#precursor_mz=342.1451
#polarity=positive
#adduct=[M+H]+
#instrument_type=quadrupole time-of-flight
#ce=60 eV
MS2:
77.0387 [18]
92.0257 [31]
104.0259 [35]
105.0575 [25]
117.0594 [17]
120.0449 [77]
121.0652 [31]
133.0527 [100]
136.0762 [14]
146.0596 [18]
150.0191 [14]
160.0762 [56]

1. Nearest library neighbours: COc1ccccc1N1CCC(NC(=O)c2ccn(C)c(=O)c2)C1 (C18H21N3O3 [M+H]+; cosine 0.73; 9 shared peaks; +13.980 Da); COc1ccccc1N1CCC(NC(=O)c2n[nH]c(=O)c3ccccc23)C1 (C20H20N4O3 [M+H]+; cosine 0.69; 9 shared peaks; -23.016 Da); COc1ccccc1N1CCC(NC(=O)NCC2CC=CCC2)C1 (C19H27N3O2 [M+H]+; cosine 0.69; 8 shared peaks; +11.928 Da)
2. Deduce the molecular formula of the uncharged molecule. C18H19N3O4
3. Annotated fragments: 160.0762 C10H10NO+, 133.0527 C8H7NO+, 120.0449 C7H6NO+
4. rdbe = 11
5. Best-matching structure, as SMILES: c1(N2CCC(NC(=O)c3ccc([N+](=O)[O-])cc3)C2)ccccc1OC
6. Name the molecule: N-[1-(2-methoxyphenyl)pyrrolidin-3-yl]-4-nitrobenzamide
